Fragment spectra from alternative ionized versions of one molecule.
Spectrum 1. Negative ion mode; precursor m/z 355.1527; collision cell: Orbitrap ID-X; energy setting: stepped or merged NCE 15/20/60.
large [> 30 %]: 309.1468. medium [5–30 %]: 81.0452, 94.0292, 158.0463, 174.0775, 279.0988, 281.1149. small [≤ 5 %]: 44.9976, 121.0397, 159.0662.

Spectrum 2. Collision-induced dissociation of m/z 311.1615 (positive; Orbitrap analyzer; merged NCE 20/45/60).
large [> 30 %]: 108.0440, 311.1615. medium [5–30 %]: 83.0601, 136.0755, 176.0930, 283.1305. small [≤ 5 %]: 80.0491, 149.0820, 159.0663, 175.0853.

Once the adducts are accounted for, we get 310.1545 from 355.1527 as [M+HCOO]-, 310.1542 from 311.1615 as [M+H]+.
Empirical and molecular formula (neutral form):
C16H18N6O
Exercise: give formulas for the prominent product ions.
from the [M+HCOO]- precursor, 309.1468 C16H17N6O-, 281.1149 C14H13N6O-, 279.0988 C14H11N6O-, 94.0292 C5H4NO-, 81.0452 C4H5N2-
SMILES:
CCOc1ccc(CNc2cc(-n3ccnc3C)ncn2)cn1
